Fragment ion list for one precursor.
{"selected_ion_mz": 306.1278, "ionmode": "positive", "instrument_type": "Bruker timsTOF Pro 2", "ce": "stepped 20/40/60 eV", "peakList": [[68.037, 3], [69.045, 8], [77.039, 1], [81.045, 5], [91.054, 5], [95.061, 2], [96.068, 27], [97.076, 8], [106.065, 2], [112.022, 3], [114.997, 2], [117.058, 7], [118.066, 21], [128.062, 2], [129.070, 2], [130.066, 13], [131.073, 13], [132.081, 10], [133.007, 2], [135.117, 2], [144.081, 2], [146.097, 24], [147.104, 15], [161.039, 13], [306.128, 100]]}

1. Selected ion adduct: [M+H]+
2. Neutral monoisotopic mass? 305.1198
3. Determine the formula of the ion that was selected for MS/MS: C15H20N3O2S+
4. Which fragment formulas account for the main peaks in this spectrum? 146.097 C10H12N+, 118.066 C8H8N+, 96.068 C5H8N2+
5. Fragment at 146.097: C10H12N+
6. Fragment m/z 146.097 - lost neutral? C5H8N2O2S
7. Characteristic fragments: 91.054 = benzyl/tropylium
8. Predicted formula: C15H19N3O2S
9. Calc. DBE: 8
10. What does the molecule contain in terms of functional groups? aniline nitrogen, sulfonamide, benzene ring, pyrazole
11. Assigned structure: CCn1cc(S(=O)(=O)N2CCCCc3ccccc32)cn1
